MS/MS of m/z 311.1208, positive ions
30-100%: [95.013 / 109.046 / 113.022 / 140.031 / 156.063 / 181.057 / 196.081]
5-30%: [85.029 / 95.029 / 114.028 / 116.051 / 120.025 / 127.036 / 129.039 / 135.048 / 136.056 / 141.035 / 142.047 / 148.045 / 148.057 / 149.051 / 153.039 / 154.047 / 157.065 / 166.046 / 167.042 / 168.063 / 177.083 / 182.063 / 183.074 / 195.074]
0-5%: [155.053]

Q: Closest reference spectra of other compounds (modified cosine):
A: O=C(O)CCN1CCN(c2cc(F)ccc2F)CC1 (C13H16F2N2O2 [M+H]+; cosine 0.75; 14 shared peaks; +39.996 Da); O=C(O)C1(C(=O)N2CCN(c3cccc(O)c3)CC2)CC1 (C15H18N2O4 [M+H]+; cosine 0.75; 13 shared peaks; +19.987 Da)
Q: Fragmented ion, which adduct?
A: [M+H]+
Q: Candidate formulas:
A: C15H16F2N2O3 (+2.0 ppm), C9H18N4O8 (+3.4 ppm), C14H21ClF2O3 (-3.9 ppm); 45 CHNOPSFCl formulas within 10 ppm
Q: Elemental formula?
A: C15H16F2N2O3
Q: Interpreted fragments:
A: 196.081 C10H10F2N2+, 181.057 C9H7F2N2+, 168.063 C9H8F2N+, 156.063 C8H8F2N+, 154.047 C8H6F2N+, 140.031 C7H4F2N+, 127.036 C7H5F2+, 113.022 C5H5O3+
Q: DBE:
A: 8
Q: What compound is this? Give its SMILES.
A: O=C(O)C1(C(=O)N2CCN(c3cc(F)ccc3F)CC2)CC1
Q: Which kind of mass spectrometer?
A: Bruker timsTOF Pro 2
Q: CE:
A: 60 eV
Q: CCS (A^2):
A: 163.5
